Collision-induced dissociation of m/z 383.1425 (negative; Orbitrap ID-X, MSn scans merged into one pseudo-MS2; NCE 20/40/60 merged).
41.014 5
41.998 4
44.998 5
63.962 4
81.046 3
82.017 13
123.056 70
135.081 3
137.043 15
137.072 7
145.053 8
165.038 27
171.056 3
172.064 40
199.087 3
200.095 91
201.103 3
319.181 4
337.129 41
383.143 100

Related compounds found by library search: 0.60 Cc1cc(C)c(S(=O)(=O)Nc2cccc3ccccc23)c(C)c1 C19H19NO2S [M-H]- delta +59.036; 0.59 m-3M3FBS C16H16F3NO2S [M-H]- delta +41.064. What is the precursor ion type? [M-H]-. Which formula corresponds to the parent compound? C21H24N2O3S. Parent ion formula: C21H23N2O3S-. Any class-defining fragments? 41.998 = cyanate. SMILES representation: Cc1cc(C)c(S(=O)(=O)Nc2cc3c4c(c2)C(C)C(=O)N4CCC3)c(C)c1.
